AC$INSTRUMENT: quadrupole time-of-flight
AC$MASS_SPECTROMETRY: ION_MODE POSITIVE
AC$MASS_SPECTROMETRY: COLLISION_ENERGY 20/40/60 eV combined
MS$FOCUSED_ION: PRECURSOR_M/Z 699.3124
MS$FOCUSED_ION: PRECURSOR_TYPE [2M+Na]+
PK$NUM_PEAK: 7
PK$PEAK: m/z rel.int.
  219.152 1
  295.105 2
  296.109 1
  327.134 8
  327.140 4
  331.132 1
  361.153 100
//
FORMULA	C20H22N2O3
FRAGMENTS	361.153 C20H22N2NaO3+
SMILES	O1CCN(C(=O)c2ccccc2N2CCOCC2)Cc2ccccc21
